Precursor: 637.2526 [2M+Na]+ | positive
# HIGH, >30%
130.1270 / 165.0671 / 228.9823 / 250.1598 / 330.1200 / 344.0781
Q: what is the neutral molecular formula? C15H18FN3O3
Precursor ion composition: C30H36F2N6NaO6+
Instrument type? Bruker timsTOF Pro 2
Collision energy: 60 eV
Collision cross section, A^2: 243.7
